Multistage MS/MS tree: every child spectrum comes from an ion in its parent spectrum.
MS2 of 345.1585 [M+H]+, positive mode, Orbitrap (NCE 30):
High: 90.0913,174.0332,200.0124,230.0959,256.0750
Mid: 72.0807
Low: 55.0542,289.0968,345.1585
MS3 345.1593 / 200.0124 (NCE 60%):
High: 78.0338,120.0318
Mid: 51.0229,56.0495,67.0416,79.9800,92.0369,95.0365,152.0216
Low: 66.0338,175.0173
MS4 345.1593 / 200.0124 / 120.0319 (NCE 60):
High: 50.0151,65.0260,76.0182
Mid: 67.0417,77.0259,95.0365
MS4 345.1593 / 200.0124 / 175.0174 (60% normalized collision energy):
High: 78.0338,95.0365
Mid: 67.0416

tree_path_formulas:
C14H25N4O4S+, minus C8H19NO gives C6H6N3O3S+, minus H2NO2S gives C6H4N2O+
Q: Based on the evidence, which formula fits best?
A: C14H24N4O4S
Q: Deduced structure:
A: CCC(CO)NC(=O)Nc1ccc(S(=O)(=O)NC(C)(C)C)cn1
Q: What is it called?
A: 1-[5-(tert-butylsulfamoyl)pyridin-2-yl]-3-[(2R)-1-hydroxybutan-2-yl]urea
